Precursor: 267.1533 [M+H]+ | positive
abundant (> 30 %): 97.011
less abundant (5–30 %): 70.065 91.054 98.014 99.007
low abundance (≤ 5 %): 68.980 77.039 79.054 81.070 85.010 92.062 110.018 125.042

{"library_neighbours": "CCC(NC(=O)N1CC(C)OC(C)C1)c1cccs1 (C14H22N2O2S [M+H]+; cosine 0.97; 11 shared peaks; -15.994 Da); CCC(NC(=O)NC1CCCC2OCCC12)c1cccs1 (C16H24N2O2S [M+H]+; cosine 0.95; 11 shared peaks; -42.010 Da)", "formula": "C14H22N2OS", "smiles": "CC(Cc1cccs1)N(C)C(=O)CC1(N)CCC1", "name": "2-(1-aminocyclobutyl)-N-methyl-N-[1-(thiophen-2-yl)propan-2-yl]acetamide", "instrument": "Bruker timsTOF Pro 2", "collision_energy": "60 eV", "ccs": "160.0"}
